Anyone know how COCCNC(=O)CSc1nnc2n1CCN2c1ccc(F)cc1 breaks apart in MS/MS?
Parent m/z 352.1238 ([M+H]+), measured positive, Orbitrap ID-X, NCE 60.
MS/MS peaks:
mz int label
166.012 100
207.039 93
180.028 17
116.016 16 C4H6NOS+
205.089 16 C10H10FN4+
179.007 13
59.049 9 C3H7O+
249.061 8 C11H10FN4S+
236.053 8
277.056 7 C12H10FN4OS+
56.049 7 C3H6N+
45.033 7 C2H5O+
136.056 6 C8H7FN+
187.067 5
44.049 4 C2H6N+
174.059 4
163.067 4
149.051 3
74.060 3 C3H8NO+
86.006 3 C3H4NS+
